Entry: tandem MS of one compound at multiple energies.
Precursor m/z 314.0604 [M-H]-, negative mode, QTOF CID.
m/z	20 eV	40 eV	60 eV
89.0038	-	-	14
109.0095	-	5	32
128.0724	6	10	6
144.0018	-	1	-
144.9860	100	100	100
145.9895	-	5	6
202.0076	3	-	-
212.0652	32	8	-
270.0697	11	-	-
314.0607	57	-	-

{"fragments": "270.0697 C13H14ClFNO2-; 212.0652 C11H12ClFN-; 144.9860 C6H3ClFO-; 109.0095 C6H2FO-; 89.0038 C6HO-", "formula": "C14H15ClFNO4", "smiles": "O=C(O)C1CCCN(C(=O)COc2ccc(F)c(Cl)c2)C1"}
